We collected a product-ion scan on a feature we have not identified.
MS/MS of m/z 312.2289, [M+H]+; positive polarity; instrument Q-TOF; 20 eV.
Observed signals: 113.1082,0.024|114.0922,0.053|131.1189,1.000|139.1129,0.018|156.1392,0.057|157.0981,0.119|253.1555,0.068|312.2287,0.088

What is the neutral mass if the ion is [M+H]+? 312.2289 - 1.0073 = 311.2216 Da.
With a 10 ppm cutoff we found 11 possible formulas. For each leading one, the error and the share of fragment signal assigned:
C9H29N9OS +0.1 ppm, 85%
C16H29N3O3 +2.4 ppm, 95%
C10H30N7O2P +5.7 ppm, 90%
C9H26FN9O2 +7.3 ppm, 90%
Preferred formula C16H29N3O3 -- +2.4 ppm, RDBE 4, strongest fragment support.
Interpreting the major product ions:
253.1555 C13H21N2O3+, loss of C3H9N
157.0981 C7H13N2O2+, loss of C9H17NO
156.1392 C9H18NO+, loss of C7H12N2O2
131.1189 C6H15N2O+, loss of C10H15NO2
114.0922 C6H12NO+, loss of C10H18N2O2
Assigned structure CCCNC(=O)CCNC(=O)NC1CCCC12CCOCC2; molecular formula C16H29N3O3.
